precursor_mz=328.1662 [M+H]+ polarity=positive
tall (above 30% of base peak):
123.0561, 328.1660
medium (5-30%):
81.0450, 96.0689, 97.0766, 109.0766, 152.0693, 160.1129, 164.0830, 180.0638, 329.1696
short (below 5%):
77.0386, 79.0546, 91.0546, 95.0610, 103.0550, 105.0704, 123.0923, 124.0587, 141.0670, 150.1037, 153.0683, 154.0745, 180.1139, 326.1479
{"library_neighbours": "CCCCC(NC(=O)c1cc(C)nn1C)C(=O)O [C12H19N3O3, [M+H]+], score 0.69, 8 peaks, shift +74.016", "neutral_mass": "327.1583", "formula": "C18H21N3O3", "fragments": "123.0561 C6H7N2O+; 96.0689 C5H8N2+; 81.0450 C4H5N2+", "smiles": "Cc1cc(C(=O)N(C2CC2)C(Cc2ccccc2)C(=O)O)n(C)n1", "instrument": "Bruker timsTOF Pro 2", "collision_energy": "20/40/60 eV combined", "ccs": "174.6"}
